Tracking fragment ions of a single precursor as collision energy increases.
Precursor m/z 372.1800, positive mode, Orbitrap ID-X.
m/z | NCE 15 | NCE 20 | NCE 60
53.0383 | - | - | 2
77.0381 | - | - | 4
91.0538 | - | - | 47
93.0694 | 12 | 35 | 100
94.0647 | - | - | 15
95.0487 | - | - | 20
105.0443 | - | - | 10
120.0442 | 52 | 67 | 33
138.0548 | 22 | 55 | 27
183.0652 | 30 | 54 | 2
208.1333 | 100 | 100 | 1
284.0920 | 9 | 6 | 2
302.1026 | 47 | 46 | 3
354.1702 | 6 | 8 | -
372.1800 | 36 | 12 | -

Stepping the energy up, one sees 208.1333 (C12H18NO2+) lose its lead to 93.0694 (C7H9+).
ADDUCT	[M+H]+
FRAGMENTS	302.1026 C16H16NO5+; 208.1333 C12H18NO2+; 138.0548 C7H8NO2+; 120.0442 C7H6NO+; 95.0487 C6H7O+; 94.0647 C6H8N+; 93.0694 C7H9+; 91.0538 C7H7+
FORMULA	C21H25NO5
SMILES	CCCCCOC(=O)c1ccc(NC(=O)C2C3CC4OC(=O)C2C4C3)cc1
